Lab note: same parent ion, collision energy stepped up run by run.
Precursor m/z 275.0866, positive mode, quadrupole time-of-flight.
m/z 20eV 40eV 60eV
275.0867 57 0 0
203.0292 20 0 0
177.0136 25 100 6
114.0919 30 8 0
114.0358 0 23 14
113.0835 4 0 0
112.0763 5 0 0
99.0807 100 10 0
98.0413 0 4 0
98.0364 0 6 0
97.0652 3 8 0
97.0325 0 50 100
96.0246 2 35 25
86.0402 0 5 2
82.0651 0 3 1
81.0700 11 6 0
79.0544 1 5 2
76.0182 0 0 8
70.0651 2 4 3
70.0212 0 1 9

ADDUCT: [M+H]+
FRAGMENTS: 203.0292 C7H8FN2O2S+, 177.0136 C5H6FN2O2S+, 114.0919 C6H12NO+, 99.0807 C6H11O+, 96.0246 C5H3FN+, 81.0700 C6H9+
FORMULA: C11H15FN2O3S
NAME: 5-fluoro-N-[1-(oxolan-2-yl)ethyl]pyridine-3-sulfonamide
SMILES: O=S(=O)(NC(C)C1CCCO1)c1cncc(F)c1
